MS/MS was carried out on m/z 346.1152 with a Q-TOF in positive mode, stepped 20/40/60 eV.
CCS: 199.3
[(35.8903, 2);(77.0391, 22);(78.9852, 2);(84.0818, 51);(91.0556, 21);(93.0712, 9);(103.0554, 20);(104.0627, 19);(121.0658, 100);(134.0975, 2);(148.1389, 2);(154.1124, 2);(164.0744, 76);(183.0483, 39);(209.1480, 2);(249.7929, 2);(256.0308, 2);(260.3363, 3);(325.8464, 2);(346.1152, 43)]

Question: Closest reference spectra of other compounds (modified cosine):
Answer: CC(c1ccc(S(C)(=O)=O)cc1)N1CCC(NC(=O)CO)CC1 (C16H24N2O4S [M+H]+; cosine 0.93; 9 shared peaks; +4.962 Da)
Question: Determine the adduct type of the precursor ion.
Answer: [M+H]+
Question: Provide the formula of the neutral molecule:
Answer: C15H23NO4S2
Question: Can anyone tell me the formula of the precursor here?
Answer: C15H24NO4S2+
Question: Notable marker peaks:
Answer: 91.0556 = benzyl/tropylium, 84.0818 = tetrahydropyridinium (piperidine type), 77.0391 = phenyl
Question: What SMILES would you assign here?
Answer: CC(c1ccc(S(C)(=O)=O)cc1)N1CCCC(S(C)(=O)=O)C1
